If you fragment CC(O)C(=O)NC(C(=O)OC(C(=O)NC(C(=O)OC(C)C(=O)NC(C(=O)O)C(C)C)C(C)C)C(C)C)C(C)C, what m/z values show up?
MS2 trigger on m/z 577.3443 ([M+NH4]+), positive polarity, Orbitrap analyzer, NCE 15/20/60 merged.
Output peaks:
[55.0540,9]
[72.0805,100]
[144.1019,94]
[172.0970,7]
[172.1334,8]
[272.1493,5]
[343.2225,65]
[371.2173,59]
[389.2282,6]
[514.3114,14]
[542.3061,13]
[560.3172,21]
